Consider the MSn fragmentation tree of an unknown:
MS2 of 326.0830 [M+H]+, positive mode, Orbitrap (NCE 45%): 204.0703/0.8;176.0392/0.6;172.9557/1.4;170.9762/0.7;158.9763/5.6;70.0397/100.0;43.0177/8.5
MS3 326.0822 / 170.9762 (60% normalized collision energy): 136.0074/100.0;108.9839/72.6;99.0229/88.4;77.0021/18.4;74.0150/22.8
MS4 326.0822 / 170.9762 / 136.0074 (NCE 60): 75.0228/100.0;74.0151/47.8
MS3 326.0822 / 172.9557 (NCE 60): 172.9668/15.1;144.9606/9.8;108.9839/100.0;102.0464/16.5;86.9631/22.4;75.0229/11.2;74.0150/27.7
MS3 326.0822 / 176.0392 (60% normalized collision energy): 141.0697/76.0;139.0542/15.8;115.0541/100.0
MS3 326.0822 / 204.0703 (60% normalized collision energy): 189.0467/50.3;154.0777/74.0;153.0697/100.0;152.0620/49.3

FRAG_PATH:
C15H18Cl2N3O+, minus C7H13N3O gives C8H5Cl2+, minus Cl gives C8H5Cl+
C15H18Cl2N3O+, minus C2H5ClN3O gives C13H13Cl+
Neutral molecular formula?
C15H17Cl2N3O
Compound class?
Phenylpropanoids and polyketides / Cinnamyl alcohols
Annotated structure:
CC(C)(C)C(O)C(=Cc1ccc(Cl)cc1Cl)n1cncn1
Exam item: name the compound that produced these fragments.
Diniconazole
